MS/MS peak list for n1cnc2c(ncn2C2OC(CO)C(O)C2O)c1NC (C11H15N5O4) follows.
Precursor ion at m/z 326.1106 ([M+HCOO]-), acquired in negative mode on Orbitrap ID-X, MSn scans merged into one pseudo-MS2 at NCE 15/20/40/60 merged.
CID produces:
strong (>30%): 133.039 148.063
medium (5-30%): 44.998 66.010 106.029 117.021 132.032
weak (<5%): 79.018 92.025 146.047 280.105
